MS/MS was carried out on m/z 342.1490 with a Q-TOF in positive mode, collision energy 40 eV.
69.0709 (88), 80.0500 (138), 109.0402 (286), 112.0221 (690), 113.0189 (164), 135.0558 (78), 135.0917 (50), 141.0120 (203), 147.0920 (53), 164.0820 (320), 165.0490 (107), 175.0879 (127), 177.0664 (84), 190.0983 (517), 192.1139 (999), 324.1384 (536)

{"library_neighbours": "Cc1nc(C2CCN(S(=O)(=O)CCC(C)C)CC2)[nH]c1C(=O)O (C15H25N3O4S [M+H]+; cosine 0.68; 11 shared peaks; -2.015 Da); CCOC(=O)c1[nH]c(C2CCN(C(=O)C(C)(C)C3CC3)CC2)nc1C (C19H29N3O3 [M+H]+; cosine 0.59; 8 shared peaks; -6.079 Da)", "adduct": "[M+H]+", "neutral_mass": "341.1409", "candidate_formulas": "C12H24FN3O5S (-1.0 ppm), C15H23N3O4S (+2.3 ppm), C13H25FNO6P (+4.0 ppm); 54 CHNOPSFCl formulas within 10 ppm", "formula": "C15H23N3O4S", "precursor_ion": "C15H24N3O4S+", "rdbe": "6", "smiles": "Cc1nc(C2CCN(S(=O)(=O)CC3CCC3)CC2)[nH]c1C(=O)O"}
